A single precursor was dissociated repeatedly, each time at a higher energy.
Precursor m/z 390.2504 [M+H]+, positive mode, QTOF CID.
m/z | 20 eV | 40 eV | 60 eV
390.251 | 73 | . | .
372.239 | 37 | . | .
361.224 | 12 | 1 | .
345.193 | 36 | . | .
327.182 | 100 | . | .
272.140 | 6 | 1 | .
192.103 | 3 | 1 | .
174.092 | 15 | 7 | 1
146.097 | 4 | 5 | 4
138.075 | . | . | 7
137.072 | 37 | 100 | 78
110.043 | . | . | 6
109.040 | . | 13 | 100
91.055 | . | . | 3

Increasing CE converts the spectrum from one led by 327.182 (C18H23N4O2+) to one led by 109.040 (C5H5N2O+).
- Major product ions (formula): 372.239 C20H30N5O2+, 361.224 C19H29N4O3+, 345.193 C18H25N4O3+, 327.182 C18H23N4O2+, 174.092 C11H12NO+, 137.072 C7H9N2O+, 109.040 C5H5N2O+
- Formula: C20H31N5O3
- Top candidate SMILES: CCn1cc(C(=O)NCC23CC(C(=O)N(C)C)(C2)C2(CCNCC2)O3)c(C)n1
